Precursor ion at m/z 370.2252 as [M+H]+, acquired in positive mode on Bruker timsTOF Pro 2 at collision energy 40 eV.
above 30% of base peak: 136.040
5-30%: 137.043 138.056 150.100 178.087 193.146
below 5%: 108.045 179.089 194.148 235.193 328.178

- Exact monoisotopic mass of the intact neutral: 369.2165
- Elemental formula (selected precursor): C20H28N5O2+
- Identify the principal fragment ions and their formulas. 193.146 C10H17N4+, 178.087 C10H12NO2+, 136.040 C7H6NO2+
- Fragment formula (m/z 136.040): C7H6NO2+
- Fragment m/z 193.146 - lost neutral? C10H11NO2
- Proposed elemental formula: C20H27N5O2
- Double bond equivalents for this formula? 10
- Structural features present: amide; pyridine
- Deduced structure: CCCOc1nc(C)ccc1C(=O)N1CCCN(c2ccc(C)nn2)CC1
